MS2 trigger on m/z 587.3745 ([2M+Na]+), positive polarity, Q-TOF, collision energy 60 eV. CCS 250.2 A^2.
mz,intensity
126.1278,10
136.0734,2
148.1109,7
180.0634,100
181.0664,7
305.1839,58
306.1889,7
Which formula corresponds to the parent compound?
C15H26N2O3
Precursor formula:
C30H52N4NaO6+
Label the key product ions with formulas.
305.1839 C15H26N2NaO3+, 180.0634 C7H11NNaO3+, 126.1278 C8H16N+
Write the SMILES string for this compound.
CC(C)C(CNC(=O)N1CCC(C2CC2)CC1)C(=O)O
Name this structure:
2-{[(4-cyclopropylpiperidine-1-carbonyl)amino]methyl}-3-methylbutanoic acid
